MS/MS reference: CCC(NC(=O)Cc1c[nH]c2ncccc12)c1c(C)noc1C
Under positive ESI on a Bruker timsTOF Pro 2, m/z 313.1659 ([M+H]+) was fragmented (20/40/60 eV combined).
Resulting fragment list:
96.082,5 C6H10N+
104.050,5 C7H6N+
131.061,62 C8H7N2+
138.092,18 C8H12NO+
159.057,8 C9H7N2O+
176.083,15 C9H10N3O+
313.167,100 C17H21N4O2+
